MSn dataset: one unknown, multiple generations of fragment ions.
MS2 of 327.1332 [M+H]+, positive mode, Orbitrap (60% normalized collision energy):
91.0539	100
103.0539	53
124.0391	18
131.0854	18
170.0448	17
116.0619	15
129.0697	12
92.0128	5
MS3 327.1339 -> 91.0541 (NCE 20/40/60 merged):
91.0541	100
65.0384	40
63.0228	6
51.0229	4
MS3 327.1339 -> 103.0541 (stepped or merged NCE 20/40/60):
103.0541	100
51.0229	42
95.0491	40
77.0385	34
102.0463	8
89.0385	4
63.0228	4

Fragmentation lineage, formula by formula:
C18H19N2O4+ -(C11H12N2O4)-> C7H7+
C18H19N2O4+ -(C10H12N2O4)-> C8H7+
1. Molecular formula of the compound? C18H18N2O4
2. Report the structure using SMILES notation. COc1cc(C(=O)O)nc(C(=O)NCC2(c3ccccc3)CC2)c1
